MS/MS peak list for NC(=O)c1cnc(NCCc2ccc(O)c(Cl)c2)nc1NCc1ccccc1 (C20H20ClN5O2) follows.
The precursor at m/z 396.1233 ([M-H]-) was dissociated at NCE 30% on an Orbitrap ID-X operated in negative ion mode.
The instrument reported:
Dominant: m/z 242.1038,396.1210
Intermediate: m/z 41.9983,153.0111,199.0983,224.0933,353.1154,378.1105
Minor: m/z 360.1442
